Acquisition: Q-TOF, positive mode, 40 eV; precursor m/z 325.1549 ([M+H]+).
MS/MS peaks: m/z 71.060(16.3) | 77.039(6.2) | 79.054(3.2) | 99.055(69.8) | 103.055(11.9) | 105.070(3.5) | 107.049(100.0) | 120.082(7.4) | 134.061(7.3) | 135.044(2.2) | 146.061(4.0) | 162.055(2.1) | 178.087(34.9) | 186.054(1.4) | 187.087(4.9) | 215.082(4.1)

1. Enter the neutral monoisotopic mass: 324.1474
2. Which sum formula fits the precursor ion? C19H21N2O3+
3. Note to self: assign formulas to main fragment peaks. 178.087 C10H12NO2+, 134.061 C8H8NO+, 120.082 C8H10N+, 107.049 C7H7O+, 103.055 C8H7+, 99.055 C4H7N2O+, 77.039 C6H5+, 71.060 C3H7N2+
4. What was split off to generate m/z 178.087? C9H9NO
5. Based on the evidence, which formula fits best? C19H20N2O3
6. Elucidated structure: C(=O)(Cc1cccc(O)c1)N1CCNC(=O)C1c1ccccc1C
